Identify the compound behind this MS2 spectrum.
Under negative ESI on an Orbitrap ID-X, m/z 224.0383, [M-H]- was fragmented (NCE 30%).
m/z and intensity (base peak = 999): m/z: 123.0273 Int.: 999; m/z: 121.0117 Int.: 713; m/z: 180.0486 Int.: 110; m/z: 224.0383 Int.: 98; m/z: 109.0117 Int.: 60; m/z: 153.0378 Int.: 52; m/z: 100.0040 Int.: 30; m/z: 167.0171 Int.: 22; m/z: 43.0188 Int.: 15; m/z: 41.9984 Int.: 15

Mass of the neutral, [M-H]- basis: 224.0383 + 1.0073 = 225.0456 Da
Only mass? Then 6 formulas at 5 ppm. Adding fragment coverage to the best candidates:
C8H13F2NS2 -0.8 ppm, 54%
C10H11NO3S -1.7 ppm, 100%
C5H12ClN5OS +2.1 ppm, 2%
C8H5F2N5O -2.8 ppm, 3%
C7H9F2NO5 +3.1 ppm, 3%
Assigning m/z 180.0486 as C9H10NOS- works for C10H11NO3S; the same peak has no subformula in C8H13F2NS2.
C10H11NO3S explains the most fragment signal, so it is taken as the formula (-1.7 ppm, 6 rings plus double bonds).
Which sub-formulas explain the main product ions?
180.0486 C9H10NOS-, loss of carbon dioxide (CO2)
153.0378 C8H9OS-, loss of C2HNO2
123.0273 C7H7S-, loss of C3H3NO3
121.0117 C7H5S-, loss of C3H5NO3
109.0117 C6H5S-, loss of C4H5NO3
Substructure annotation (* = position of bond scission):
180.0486 *CNC(=O)c1cc2c(s1)CCC2
153.0378 *C(=O)c1cc2c(s1)CCC2
123.0273 *c1cc2c(s1)CCC2
121.0117 *c1cc2c(s1)CCC2
The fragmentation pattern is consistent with O=C(O)CNC(=O)c1cc2c(s1)CCC2, formula C10H11NO3S.
